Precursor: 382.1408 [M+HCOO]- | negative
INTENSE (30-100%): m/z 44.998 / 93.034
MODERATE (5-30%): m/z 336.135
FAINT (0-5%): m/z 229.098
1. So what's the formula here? C19H19N3O3
2. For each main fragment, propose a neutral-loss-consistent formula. 336.135 C19H18N3O3-, 93.034 C6H5O-
3. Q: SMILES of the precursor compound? Cc1noc(C)c1CC(=O)NCc1cccnc1Oc1ccccc1
4. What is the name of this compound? 2-(3,5-DIMETHYL-1,2-OXAZOL-4-YL)-N-[(2-PHENOXYPYRIDIN-3-YL)METHYL]ACETAMIDE
5. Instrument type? Orbitrap ID-X
6. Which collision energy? NCE 20
